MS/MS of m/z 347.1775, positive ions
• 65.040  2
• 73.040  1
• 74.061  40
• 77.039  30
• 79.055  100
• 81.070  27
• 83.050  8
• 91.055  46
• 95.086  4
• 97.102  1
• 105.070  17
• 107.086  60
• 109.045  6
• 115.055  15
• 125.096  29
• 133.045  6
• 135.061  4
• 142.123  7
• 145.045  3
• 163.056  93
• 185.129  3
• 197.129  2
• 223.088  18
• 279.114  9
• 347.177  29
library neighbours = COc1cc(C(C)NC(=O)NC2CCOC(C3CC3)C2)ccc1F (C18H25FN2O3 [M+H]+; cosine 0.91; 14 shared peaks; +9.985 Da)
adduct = [M+H]+
candidate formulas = C12H23FN8OS (+0.8 ppm), C19H23FN2O3 (+2.8 ppm), C17H20F2N6 (-4.4 ppm); 56 CHNOPSFCl formulas within 10 ppm
formula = C19H23FN2O3
fragments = 163.056 C10H8FO+, 107.086 C8H11+, 79.055 C6H7+
groups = urea, benzene ring, furan, aryl fluoride
smiles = Cc1c(CNC(=O)NC2CCOC(C3CC3)C2)oc2ccc(F)cc12
name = 1-(2-cyclopropyloxan-4-yl)-3-[(5-fluoro-3-methyl-1-benzofuran-2-yl)methyl]urea
instrument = Bruker timsTOF Pro 2
collision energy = stepped 20/40/60 eV
